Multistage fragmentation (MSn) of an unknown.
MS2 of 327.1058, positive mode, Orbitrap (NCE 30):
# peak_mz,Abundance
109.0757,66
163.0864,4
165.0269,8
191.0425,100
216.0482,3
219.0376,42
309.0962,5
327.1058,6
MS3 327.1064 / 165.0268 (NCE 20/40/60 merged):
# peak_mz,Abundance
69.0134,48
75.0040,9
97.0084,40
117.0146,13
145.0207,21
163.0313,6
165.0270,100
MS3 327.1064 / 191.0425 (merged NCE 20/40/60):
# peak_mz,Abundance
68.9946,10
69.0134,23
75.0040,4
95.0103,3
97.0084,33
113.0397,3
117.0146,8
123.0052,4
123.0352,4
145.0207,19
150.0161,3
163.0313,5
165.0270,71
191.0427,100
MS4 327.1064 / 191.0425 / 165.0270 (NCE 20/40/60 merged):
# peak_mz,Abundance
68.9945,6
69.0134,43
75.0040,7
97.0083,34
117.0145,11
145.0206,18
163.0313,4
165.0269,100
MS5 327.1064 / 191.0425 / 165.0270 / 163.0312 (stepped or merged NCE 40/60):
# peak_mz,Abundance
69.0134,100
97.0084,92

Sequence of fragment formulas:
C14H14F3N4O2+, minus C9H10N2O gives C5H4F3N2O+
C14H14F3N4O2+, minus C7H8N2O gives C7H6F3N2O+, minus C2H2 gives C5H4F3N2O+
Adduct	[M+H]+
Formula	C14H13F3N4O2
Smiles	Cc1ccc(NC(=O)C(C)n2nc(C(F)(F)F)ccc2=O)nc1
